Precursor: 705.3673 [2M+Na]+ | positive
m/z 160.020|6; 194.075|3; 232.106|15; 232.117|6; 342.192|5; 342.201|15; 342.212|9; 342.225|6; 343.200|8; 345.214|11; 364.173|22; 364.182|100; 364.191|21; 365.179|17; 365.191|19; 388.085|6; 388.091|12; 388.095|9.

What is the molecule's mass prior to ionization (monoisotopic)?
341.1903
Identify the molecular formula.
C20H24FN3O
Determine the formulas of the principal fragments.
160.020 C9H3FNO+
Structure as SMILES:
Cc1nn(C)c(C)c1C1CCCN1C(=O)C1CC1c1ccc(F)cc1
Instrument:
Bruker timsTOF Pro 2
Energy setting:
40 eV
CCS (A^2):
261.1
